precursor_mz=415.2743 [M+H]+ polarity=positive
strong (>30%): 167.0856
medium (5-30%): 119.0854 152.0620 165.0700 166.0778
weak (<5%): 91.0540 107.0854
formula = C28H34N2O
fragments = 167.0856 C13H11+, 165.0700 C13H9+, 119.0854 C9H11+
class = Benzene and substituted derivatives / Diphenylmethanes
groups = tertiary amine; benzene ring; piperazine
smiles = c1ccc(CCCN2CCN(CCOC(c3ccccc3)c3ccccc3)CC2)cc1
instrument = Orbitrap ID-X
collision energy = NCE 60%
